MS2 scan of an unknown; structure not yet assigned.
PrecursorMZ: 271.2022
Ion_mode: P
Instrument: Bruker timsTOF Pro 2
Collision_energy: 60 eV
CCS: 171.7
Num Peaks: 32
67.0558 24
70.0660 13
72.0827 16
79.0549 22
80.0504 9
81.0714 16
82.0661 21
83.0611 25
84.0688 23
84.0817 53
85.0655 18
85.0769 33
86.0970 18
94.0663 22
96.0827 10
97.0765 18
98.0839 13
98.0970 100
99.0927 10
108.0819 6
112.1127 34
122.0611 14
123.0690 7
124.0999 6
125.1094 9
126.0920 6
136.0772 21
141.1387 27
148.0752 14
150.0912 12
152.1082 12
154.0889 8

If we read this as [M+H]+, the neutral should be 271.2022 - 1.0073 = 270.1949 Da.
There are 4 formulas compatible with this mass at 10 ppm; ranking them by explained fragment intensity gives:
C14H26N2O3 +2.1 ppm, 88%
C12H23FN6 -7.0 ppm, 85%
C7H23FN8O2 +7.9 ppm, 13%
C14H26F4 -7.9 ppm, 0%
m/z 85.0655: C5H9O+ (C14H26N2O3); unassigned (C12H23FN6).
Fragment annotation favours C14H26N2O3, with a +2.1 ppm error and RDBE of 3.
What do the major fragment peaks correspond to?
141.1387 C8H17N2+, loss of C6H10O3
112.1127 C7H14N+, loss of C7H13NO3
98.0970 C6H12N+, loss of C8H15NO3
85.0769 C4H9N2+, loss of C10H18O3
84.0817 C5H10N+, loss of C9H17NO3
Structural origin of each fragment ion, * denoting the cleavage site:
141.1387 *N1CCN(CC(*)(C)C)CC1
85.0769 *N1CCN(*)CC1
In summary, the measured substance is CC(C)(O)CN1CCN(C(=O)C2CCOCC2)CC1, of composition C14H26N2O3.
